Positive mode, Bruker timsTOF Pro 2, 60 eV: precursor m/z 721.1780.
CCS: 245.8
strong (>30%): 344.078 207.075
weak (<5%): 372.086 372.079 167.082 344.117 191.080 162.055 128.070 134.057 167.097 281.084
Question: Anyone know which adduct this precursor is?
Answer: [2M+Na]+
Question: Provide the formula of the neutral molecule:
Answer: C15H16ClN5O3
Question: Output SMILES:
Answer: O=C(O)C1CCCN(C(=O)Cn2nnc(-c3ccc(Cl)cc3)n2)C1
Question: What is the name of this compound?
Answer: 1-{2-[5-(4-chlorophenyl)-2H-1,2,3,4-tetrazol-2-yl]acetyl}piperidine-3-carboxylic acid
